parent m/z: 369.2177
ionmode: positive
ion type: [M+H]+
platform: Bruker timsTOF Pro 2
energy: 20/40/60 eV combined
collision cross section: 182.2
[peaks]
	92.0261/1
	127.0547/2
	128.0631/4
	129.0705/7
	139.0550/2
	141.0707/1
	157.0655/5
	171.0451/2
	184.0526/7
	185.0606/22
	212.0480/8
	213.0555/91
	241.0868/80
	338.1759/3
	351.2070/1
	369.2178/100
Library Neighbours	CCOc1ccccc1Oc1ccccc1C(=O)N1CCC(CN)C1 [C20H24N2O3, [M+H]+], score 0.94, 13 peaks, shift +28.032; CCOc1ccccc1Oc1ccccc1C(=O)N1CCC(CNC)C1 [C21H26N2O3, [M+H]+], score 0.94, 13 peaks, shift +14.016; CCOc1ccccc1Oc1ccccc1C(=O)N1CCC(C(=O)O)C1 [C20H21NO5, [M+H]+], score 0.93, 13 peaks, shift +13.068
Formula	C22H28N2O3
Fragments	241.0868 C15H13O3+; 213.0555 C13H9O3+; 185.0606 C12H9O2+; 184.0526 C12H8O2+; 157.0655 C11H9O+
Smiles	CCOc1ccccc1Oc1ccccc1C(=O)N1CCCC(CNC)C1
